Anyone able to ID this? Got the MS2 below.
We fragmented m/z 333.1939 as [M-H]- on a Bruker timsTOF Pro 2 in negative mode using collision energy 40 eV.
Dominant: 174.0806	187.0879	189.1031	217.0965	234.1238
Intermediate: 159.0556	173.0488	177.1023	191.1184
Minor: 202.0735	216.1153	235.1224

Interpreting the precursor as [M-H]- gives M = 333.1939 + 1.0073, i.e. 334.2012 Da.
Q: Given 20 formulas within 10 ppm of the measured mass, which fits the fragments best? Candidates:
C10H26N10OS 0.0 ppm, 98%
C17H26N4O3 +2.1 ppm, 99%
C12H27ClN8O +4.6 ppm, 68%
C11H27N8O2P +5.1 ppm, 79%
C10H23FN10O2 +6.7 ppm, 98%
Preferred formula C17H26N4O3 -- +2.1 ppm, RDBE 7, strongest fragment support.
Fragment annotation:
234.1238 C12H16N3O2-, loss of C5H9NO
217.0965 C12H13N2O2-, loss of C5H12N2O
216.1153 C12H14N3O-, loss of C5H11NO2
191.1184 C11H15N2O-, loss of C6H10N2O2
189.1031 C11H13N2O-, loss of C6H12N2O2
187.0879 C11H11N2O-, loss of C6H14N2O2
177.1023 C10H13N2O-, loss of C7H12N2O2
174.0806 C10H10N2O-, loss of C7H15N2O2
159.0556 C9H7N2O-, loss of C8H18N2O2
Substructures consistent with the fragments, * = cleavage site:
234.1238 *NC(=O)CNc1cc(C(=O)N(C)C)ccc1C
217.0965 *C(=O)CNc1cc(C(=O)N(C)C)ccc1C
191.1184 *CNc1cc(C(=O)N(C)C)ccc1C
189.1031 *CNc1cc(C(=O)N(C)C)ccc1C
This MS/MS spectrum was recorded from Cc1ccc(C(=O)N(C)C)cc1NCC(=O)NC(=O)NC(C)(C)C, which has the formula C17H26N4O3.
